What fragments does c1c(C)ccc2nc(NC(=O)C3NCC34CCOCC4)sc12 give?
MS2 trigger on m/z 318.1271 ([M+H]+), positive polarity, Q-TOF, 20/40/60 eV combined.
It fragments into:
- '123.0267' '5'
- '150.0352' '21'
- '164.0178' '5'
- '165.0486' '51' C8H9N2S+
- '175.0327' '10' C9H7N2S+
- '177.0487' '100' C9H9N2S+
- '179.0444' '6'
- '191.0276' '18' C9H7N2OS+
- '203.0275' '5' C10H7N2OS+
- '220.0547' '6' C10H10N3OS+
- '273.1062' '5' C15H17N2OS+
- '318.1278' '51' C16H20N3O2S+
